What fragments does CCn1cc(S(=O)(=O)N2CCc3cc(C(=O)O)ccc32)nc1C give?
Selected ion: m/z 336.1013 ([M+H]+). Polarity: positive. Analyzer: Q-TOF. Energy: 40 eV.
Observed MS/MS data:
115.0330;3%[C4H7N2S+] 118.0658;32%[C8H8N+] 144.0451;10%[C9H6NO+] 146.0606;27%[C9H8NO+] 162.0556;33%[C9H8NO2+] 163.0635;100%[C9H9NO2+]
Ion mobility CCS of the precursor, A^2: 177.6
